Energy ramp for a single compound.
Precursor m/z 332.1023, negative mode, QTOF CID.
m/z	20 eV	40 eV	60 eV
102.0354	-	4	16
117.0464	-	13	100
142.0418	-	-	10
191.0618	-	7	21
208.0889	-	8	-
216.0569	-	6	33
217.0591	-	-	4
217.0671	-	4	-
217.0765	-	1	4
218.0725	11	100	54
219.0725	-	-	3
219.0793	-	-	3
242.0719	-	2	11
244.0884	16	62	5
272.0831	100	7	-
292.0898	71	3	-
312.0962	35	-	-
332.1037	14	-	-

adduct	[M-H]-
fragments	312.0962 C17H12F2N3O-, 292.0898 C17H11FN3O-, 272.0831 C17H10N3O-, 244.0884 C16H10N3-, 218.0725 C14H8N3-, 216.0569 C14H6N3-, 191.0618 C13H7N2-, 102.0354 C7H4N-
formula	C17H14F3N3O
smiles	c1(NC(=O)CCC(F)(F)F)ccc(-n2ncc3ccccc32)cc1
